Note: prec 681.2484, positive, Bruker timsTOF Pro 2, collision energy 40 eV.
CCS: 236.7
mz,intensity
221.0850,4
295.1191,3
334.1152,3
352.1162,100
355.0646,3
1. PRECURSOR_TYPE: [2M+Na]+
2. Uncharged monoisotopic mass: 329.1288
3. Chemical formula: C16H16FN5O2
4. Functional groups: amide, lactam, benzene ring, aryl fluoride
5. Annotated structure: O=C1CC(C(=O)NCCNc2cnccn2)c2ccc(F)cc2N1
